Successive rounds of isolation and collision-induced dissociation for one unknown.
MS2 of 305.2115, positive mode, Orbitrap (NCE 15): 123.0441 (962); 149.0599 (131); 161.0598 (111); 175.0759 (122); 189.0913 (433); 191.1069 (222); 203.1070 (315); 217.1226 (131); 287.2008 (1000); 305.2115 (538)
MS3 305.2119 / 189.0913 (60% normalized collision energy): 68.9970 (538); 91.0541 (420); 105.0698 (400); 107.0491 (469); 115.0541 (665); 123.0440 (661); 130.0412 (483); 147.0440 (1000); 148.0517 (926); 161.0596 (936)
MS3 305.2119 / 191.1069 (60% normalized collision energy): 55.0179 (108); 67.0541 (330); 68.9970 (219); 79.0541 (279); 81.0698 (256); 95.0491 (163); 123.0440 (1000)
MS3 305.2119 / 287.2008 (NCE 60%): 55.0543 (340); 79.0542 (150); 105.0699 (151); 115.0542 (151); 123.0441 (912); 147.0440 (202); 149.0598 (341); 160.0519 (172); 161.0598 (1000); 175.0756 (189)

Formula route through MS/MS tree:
C19H29O3+, minus C7H16O gives C12H13O2+
C19H29O3+, minus C7H14O gives C12H15O2+
C19H29O3+, minus H2O gives C19H27O2+
- How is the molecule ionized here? [M+H-H2O]+
- Best-fit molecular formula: C19H30O4
- What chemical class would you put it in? Fatty Acyls / Fatty alcohols
- Structural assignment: CC(O)CCCCCCCCCC(=O)Cc1cc(O)cc(O)c1
